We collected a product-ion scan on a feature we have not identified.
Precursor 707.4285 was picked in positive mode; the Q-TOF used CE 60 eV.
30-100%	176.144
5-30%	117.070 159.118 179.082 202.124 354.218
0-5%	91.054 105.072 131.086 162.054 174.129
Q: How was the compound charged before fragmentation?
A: [2M+H]+
Q: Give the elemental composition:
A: C21H27N3O2
Q: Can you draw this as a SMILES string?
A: CCc1c(C(=O)N2C(C)CC(c3ccccc3)C2C)[nH]c(C)c1C(N)=O
